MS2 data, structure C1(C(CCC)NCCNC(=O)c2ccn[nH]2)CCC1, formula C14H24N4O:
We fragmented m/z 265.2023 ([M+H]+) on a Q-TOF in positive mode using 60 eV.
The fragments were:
strong (>30%): 94.040 [C4H4N3+] 95.025 [C4H3N2O+]
medium (5-30%): 138.067 [C6H8N3O+]
